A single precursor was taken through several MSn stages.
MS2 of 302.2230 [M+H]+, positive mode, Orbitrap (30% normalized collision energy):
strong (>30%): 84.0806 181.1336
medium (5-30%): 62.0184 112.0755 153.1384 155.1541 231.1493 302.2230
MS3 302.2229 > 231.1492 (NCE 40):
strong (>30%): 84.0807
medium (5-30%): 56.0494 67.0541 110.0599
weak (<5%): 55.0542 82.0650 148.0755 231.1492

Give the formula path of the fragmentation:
C18H28N3O+ -(C4H9N)-> C14H19N2O+
Question: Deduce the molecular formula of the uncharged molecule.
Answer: C18H27N3O
Question: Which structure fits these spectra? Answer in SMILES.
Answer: Cc1ccc(C)c(NC(=O)N2CCCC(N3CCCC3)C2)c1
